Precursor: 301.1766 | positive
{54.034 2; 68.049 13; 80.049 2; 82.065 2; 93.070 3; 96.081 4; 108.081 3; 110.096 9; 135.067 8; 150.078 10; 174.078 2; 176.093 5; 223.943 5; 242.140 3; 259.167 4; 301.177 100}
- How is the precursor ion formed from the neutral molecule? [M+H]+
- Neutral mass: 300.1699
- What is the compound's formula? C15H20N6O
- Formula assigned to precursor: C15H21N6O+
- Resolved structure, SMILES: CC(=O)N1CC2CC(C)N(c3ccc4nnc(C)n4n3)C2C1
- MS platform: Orbitrap ID-X
- Energy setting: stepped or merged NCE 20/60
